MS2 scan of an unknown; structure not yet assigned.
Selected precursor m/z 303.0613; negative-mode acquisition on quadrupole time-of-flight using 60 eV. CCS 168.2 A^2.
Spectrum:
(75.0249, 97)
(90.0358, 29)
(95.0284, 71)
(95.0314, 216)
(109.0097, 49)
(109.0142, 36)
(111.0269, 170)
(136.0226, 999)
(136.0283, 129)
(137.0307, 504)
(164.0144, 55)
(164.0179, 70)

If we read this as [M-H]-, the neutral should be 303.0613 + 1.0073 = 304.0686 Da.
Mass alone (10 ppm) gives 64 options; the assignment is C15H13FN2O2S, error +1.3 ppm, RDBE 10.
Going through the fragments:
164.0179 C8H6NOS-, loss of C7H6FNO
137.0307 C7H7NS-, loss of C8H5FNO2
136.0226 C7H6NS-, loss of C8H6FNO2
95.0314 C6H4F-, loss of C9H8N2O2S
Fragmentation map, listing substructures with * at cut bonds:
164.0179 *c1sc2c(c1C(N)=O)CCC2
137.0307 *Nc1sc2c(c1*)CCC2
136.0226 *Nc1sc2c(c1*)CCC2
95.0314 *c1ccccc1F
So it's NC(=O)c1c(NC(=O)c2ccccc2F)sc2c1CCC2, which fits C15H13FN2O2S.
